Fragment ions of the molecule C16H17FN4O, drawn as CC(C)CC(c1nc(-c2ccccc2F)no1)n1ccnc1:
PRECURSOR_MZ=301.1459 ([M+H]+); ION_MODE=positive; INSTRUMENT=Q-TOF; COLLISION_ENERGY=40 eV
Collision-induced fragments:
- big peaks: 69.0453 [C3H5N2+]	135.0357 [C7H4FN2+]	163.0306 [C8H4FN2O+]
- mid-size peaks: 83.0296	95.0294 [C6H4F+]	95.0607 [C5H7N2+]	136.0562	137.0514 [C7H6FN2+]	149.0516 [C8H6FN2+]	191.0979 [C11H12FN2+]
- small peaks: 81.0451 [C4H5N2+]	97.0652	122.0407	163.0670 [C9H8FN2+]	176.0842 [C9H10N3O+]	191.0621 [C10H8FN2O+]
Collision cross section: 176.2
